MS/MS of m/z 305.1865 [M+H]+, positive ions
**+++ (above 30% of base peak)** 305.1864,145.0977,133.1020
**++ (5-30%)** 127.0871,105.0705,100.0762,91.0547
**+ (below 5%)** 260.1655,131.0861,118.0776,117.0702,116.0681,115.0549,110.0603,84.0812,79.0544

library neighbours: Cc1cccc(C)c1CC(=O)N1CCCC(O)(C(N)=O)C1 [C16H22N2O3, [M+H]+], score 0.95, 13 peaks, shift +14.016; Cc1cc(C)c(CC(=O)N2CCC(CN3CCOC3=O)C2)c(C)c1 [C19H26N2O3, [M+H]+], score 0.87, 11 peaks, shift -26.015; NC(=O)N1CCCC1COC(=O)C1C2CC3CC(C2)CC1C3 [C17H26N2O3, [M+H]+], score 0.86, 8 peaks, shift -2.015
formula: C17H24N2O3
fragments: 145.0977 C6H13N2O2+; 133.1020 C10H13+; 100.0762 C5H10NO+
diagnostic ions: 91.0547 = benzyl/tropylium, 84.0812 = tetrahydropyridinium (piperidine type)
smiles: c1c(C)cc(C)c(CC(=O)N2CCCC(O)(C(N)=O)C2)c1C
instrument: Bruker timsTOF Pro 2
collision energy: stepped 20/40/60 eV
ccs: 171.4
